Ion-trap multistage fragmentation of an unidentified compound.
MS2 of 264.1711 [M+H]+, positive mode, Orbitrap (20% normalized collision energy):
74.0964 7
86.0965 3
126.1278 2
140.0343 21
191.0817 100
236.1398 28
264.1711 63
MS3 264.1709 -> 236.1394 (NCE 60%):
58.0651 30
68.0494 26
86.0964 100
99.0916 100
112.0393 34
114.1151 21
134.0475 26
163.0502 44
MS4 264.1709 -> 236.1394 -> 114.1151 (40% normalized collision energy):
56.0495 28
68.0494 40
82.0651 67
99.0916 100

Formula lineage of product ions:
C14H22N3O2+ -(C2H4)-> C12H18N3O2+ -(C6H4NO2)-> C6H14N2+
Question: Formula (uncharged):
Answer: C14H21N3O2
Question: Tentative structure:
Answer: [nH]1c(C(=O)N2CCC(N(CC)CC)C2)cccc1=O
Question: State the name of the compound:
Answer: 6-[3-(diethylamino)pyrrolidine-1-carbonyl]-1,2-dihydropyridin-2-one
